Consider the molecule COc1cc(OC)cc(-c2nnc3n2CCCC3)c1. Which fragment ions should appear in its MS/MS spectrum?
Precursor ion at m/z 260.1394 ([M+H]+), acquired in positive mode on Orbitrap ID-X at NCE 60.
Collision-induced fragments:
LARGE, above 30% of base peak: 164.071,202.097 | MEDIUM, 5-30%: 190.086,217.121,219.100,245.116,260.139 | SMALL, below 5%: 204.077,230.092
